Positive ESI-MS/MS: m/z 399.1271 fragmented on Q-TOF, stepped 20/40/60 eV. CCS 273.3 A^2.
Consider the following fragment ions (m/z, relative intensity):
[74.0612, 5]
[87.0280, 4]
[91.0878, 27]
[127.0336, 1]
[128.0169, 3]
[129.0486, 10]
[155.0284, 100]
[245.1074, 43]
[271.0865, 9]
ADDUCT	[M+H]+
FORMULA	C15H22N6O3S2
GROUPS	alcohol; urea; thiazole
SMILES	Cc1nc(NC(=O)NCC(O)CNC(=O)Nc2nc(C)c(C)s2)sc1C
